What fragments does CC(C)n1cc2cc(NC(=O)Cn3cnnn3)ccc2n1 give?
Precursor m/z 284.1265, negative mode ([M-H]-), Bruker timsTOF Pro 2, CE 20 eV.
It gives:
284.125,"3" (C13H14N7O-)
256.120,"100"
214.074,"2"
174.104,"31" (C10H12N3-)
131.049,"9"
Ion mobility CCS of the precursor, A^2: 186.2
